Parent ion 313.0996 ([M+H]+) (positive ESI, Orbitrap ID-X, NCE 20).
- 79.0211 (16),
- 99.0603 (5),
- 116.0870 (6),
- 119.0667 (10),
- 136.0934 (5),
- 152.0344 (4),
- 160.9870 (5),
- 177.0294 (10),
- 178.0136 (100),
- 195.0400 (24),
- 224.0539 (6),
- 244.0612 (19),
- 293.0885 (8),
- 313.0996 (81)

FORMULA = C14H14F2N2O4
SMILES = C=CCC(C)(NC(=O)c1cc2occ(C(=O)O)c2[nH]1)C(F)F
NAME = 5-[(1,1-difluoro-2-methylpent-4-en-2-yl)carbamoyl]-4H-furo[3,2-b]pyrrole-3-carboxylic acid
